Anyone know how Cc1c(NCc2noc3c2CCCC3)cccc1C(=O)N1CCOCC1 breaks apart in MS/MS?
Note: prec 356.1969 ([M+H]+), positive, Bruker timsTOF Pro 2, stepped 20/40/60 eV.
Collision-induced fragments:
{91.0552 <3>(C7H7+)  106.0657 <3>(C7H8N+)  114.0559 <5>(C5H8NO2+)  118.0660 <8>(C8H8N+)  120.0816 <8>(C8H10N+)  134.0608 <3>(C8H8NO+)  146.0625 <7>(C9H8NO+)  148.0765 <13>(C9H10NO+)  233.1292 <17>(C13H17N2O2+)  241.1345 <7>(C15H17N2O+)  269.1299 <100>(C16H17N2O2+)  356.1973 <30>(C20H26N3O3+)}
